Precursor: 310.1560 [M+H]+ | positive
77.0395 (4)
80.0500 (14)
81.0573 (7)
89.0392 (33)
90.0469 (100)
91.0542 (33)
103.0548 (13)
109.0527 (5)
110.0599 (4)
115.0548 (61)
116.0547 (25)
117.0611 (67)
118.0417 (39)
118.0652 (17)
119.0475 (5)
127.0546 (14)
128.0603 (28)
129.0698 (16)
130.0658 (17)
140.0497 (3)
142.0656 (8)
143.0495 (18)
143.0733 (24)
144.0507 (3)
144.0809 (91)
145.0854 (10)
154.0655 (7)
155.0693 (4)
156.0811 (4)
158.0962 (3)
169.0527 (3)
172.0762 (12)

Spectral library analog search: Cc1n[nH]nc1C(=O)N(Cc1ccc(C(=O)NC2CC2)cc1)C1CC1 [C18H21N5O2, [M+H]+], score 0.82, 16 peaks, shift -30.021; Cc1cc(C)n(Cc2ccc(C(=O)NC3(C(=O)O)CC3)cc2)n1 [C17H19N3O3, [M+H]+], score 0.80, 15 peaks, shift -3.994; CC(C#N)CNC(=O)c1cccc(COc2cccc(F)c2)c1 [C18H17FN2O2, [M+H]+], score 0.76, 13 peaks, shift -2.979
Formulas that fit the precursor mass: C17H24ClNO2 (-2.7 ppm), C18H19N3O2 (+3.2 ppm), C10H20F5N3O2 (+3.7 ppm), C13H17F2N7 (-8.5 ppm); 27 CHNOPSFCl formulas within 10 ppm
Determine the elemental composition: C18H19N3O2
Formula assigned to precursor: C18H20N3O2+
Main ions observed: 144.0809 C10H10N+, 90.0469 C7H6+, 89.0392 C7H5+
Write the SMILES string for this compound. Cc1ccc(OCc2cccc(C(=O)NCC(C)C#N)c2)cn1
Instrument: Bruker timsTOF Pro 2
CE: 60 eV
CCS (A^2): 168.0
